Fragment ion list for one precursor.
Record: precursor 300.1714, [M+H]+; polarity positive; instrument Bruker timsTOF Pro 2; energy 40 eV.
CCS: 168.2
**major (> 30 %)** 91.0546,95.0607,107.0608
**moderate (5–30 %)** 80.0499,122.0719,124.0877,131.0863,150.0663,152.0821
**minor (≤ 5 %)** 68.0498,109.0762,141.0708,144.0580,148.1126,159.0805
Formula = C17H21N3O2
Smiles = CC(O)(CCc1ccccc1)C(=O)N1CCc2[nH]ncc2C1
